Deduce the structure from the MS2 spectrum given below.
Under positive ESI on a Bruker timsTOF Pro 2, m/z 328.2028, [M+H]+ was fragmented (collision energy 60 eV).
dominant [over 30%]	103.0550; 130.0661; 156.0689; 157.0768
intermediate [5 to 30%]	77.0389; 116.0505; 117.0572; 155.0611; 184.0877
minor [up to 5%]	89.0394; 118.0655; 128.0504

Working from [M+H]+: M = 328.2028 - 1.0073 = 327.1955 Da.
Searched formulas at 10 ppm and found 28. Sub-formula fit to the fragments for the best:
C19H25N3O2 +2.6 ppm, 100%
C12H22FN9O +7.3 ppm, 70%
C14H23F2N7 -8.5 ppm, 70%
Most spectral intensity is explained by C19H25N3O2; it sits at +2.6 ppm with RDBE 9.
Explaining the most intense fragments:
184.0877 C11H10N3+, loss of C8H16O2
157.0768 C10H9N2+, loss of C9H17NO2
156.0689 C10H8N2+, loss of C9H18NO2
155.0611 C10H7N2+, loss of C9H19NO2
128.0504 C9H6N+, loss of C10H20N2O2
118.0655 C8H8N+, loss of C11H18N2O2
117.0572 C8H7N+, loss of C11H19N2O2
116.0505 C8H6N+, loss of C11H20N2O2
77.0389 C6H5+, loss of C13H21N3O2; phenyl
Q: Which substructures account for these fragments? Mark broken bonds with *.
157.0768 *Cc1ccccc1-n1ccnc1
156.0689 *Cc1ccccc1-n1ccnc1
155.0611 *Cc1ccccc1-n1ccnc1
77.0389 *c1ccccc1*
These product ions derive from CCC(OC1CCCC1)C(=O)NCc1ccccc1-n1ccnc1, molecular formula C19H25N3O2.
